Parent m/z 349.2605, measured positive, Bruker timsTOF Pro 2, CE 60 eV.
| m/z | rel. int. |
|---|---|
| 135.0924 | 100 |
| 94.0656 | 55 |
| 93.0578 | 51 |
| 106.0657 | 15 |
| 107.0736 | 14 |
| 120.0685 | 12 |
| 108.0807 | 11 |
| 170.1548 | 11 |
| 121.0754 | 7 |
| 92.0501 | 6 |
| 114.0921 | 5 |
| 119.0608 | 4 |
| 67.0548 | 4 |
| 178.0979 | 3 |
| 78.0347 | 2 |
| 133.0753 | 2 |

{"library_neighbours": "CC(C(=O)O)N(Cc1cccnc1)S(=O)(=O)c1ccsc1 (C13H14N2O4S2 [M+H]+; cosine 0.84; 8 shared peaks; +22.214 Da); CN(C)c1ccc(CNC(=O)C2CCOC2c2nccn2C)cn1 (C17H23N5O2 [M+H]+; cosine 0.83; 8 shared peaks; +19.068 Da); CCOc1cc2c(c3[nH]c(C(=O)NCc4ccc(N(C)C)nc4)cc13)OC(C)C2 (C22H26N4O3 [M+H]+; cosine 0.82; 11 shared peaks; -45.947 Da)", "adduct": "[M+H]+", "neutral_mass": "348.2525", "formula": "C19H32N4O2", "fragments": "135.0924 C8H11N2+, 107.0736 C7H9N+, 106.0657 C7H8N+, 94.0656 C6H8N+, 93.0578 C6H7N+", "rdbe": "6", "smiles": "CC1CN(C(C(=O)NCc2ccc(N(C)C)nc2)C(C)C)CC(C)O1"}
